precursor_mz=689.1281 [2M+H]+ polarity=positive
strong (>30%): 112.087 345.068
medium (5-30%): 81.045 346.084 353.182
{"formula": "C14H15Cl2FN4O", "fragments": "112.087 C5H10N3+, 81.045 C4H5N2+", "smiles": "CC(NC(=O)N(C)Cc1cc[nH]n1)c1cc(F)c(Cl)cc1Cl", "instrument": "Bruker timsTOF Pro 2", "collision_energy": "stepped 20/40/60 eV", "ccs": "233.9"}
